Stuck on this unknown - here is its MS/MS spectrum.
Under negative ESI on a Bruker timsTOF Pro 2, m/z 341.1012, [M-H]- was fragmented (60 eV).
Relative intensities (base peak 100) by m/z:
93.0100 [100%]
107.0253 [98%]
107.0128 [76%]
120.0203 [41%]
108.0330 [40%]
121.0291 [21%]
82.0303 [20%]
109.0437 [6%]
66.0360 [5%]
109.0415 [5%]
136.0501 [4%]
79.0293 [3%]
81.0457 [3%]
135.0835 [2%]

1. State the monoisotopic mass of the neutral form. 342.1077
2. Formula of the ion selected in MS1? C15H13N6O4-
3. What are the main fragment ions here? 121.0291 C7H5O2-, 108.0330 C3H2N5-
4. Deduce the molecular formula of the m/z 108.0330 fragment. C3H2N5-
5. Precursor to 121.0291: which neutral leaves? C8H8N6O2
6. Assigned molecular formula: C15H14N6O4
7. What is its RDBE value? 12
8. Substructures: ester, amide, methoxy, benzene ring, pyrazole
9. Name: methyl 4-(2-{7-methyl-4-oxo-3H,4H,7H-pyrazolo[3,4-d][1,2,3]triazin-3-yl}acetamido)benzoate
10. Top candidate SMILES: COC(=O)c1ccc(NC(=O)Cn2nnc3c(cnn3C)c2=O)cc1
